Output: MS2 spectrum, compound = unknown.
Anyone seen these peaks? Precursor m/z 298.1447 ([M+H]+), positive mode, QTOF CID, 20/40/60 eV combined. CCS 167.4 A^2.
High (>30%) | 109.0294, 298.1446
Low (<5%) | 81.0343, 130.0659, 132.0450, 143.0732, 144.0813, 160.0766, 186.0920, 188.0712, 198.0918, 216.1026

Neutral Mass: 297.1365
Precursor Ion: C18H20NO3+
Fragments: 144.0813 C10H10N+, 109.0294 C6H5O2+
Formula: C18H19NO3
Rdbe: 10
Groups: amide; benzene ring; furan
Smiles: Cc1ccoc1C(=O)N1CC2(CCOCC2)c2ccccc21
